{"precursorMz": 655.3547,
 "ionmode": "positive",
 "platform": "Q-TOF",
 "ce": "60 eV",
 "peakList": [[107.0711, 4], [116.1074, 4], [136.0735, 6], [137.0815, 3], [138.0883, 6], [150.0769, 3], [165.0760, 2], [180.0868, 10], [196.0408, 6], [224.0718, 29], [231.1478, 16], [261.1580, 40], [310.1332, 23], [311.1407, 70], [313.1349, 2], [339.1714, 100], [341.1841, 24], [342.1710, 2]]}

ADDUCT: [2M+Na]+
NEUTRAL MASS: 316.1821
FORMULA: C15H28N2O3S
FRAGMENTS: 339.1714 C15H28N2NaO3S+; 261.1580 C13H22N2NaO2+; 224.0718 C9H15NNaO2S+
SMILES: CCS(=O)C1CCCCC1NC(=O)N1CCCC(CO)C1
